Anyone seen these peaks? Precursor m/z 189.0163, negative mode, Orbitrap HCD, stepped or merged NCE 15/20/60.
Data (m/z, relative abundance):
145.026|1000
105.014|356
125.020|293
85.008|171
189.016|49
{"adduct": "[M-H]-", "formula": "C8H5F3O2", "smiles": "c1(C(=O)O)ccc(C(F)F)cc1F"}
